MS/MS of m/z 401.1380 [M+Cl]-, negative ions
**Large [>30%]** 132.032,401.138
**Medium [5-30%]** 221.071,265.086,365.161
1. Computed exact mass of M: 366.1692
2. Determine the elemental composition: C20H22N4O3
3. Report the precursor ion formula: C20H22ClN4O3-
4. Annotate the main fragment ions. 365.161 C20H21N4O3-
5. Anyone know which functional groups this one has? tertiary amine; urea; benzene ring; morpholine
6. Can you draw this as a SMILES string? O=C(NCc1ccccc1)Nc1ccc2onc(CN3CCOCC3)c2c1
7. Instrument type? Orbitrap ID-X
8. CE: merged NCE 15/20/60
